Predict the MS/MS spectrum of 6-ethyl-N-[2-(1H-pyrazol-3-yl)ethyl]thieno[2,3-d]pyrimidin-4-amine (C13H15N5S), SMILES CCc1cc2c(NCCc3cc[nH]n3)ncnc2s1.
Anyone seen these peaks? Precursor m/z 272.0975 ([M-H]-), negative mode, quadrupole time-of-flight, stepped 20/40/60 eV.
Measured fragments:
Peak m/z,I
81.0453,19
162.0136,23
163.0219,14
178.0449,65
272.0965,100
Collision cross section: 186.1
